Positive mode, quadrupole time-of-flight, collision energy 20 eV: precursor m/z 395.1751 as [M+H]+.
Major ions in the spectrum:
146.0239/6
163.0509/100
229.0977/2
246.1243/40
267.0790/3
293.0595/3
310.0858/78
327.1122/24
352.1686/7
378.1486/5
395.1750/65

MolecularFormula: C18H26N4O4S
Assign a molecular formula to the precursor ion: C18H27N4O4S+
Compound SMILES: NC(=O)Nc1cccc(C(=O)N2CCCC(S(=O)(=O)NC3CCCC3)C2)c1
